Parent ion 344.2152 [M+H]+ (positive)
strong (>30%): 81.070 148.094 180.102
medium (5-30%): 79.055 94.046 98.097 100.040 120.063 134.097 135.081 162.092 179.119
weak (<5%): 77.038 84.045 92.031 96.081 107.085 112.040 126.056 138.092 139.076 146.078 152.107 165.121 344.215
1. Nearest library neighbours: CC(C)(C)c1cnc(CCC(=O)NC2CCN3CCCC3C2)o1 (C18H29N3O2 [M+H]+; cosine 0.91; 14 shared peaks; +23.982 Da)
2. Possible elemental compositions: C17H27F2N3O2 (+2.3 ppm), C15H32F2NO3P (-2.5 ppm), C16H29N3O5 (-8.2 ppm), C23H25N3 (+9.0 ppm); 25 CHNOPSFCl formulas within 10 ppm
3. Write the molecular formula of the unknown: C17H27F2N3O2
4. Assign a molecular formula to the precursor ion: C17H28F2N3O2+
5. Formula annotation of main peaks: 180.102 C10H14NO2+, 148.094 C7H12F2N+, 81.070 C6H9+
6. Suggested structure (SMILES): c1(C(C)(C)C)cnc(CCC(=O)NC2CCN(CC(F)F)CC2)o1
7. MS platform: Bruker timsTOF Pro 2
8. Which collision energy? 40 eV
9. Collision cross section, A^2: 189.1
